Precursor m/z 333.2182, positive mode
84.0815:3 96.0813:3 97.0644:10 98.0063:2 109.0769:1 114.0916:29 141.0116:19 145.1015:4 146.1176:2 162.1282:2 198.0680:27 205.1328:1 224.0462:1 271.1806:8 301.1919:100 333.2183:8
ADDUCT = [M+H]+
CANDIDATE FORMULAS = C12H28N8OS (+0.7 ppm), C19H28N2O3 (+2.8 ppm), C14H29ClN6O (+5.4 ppm), C16H32N2O3S (-7.3 ppm), C14H26F2N6O (-8.1 ppm); 18 CHNOPSFCl formulas within 10 ppm
FORMULA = C19H28N2O3
PRECURSOR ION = C19H29N2O3+
NEUTRAL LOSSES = CH4O (methanol) to 301.1919
RDBE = 7
SMILES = COC1(CNC(=O)NCC2CCCc3ccccc32)CCOCC1
INSTRUMENT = Bruker timsTOF Pro 2
COLLISION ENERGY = 20 eV
CCS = 175.9
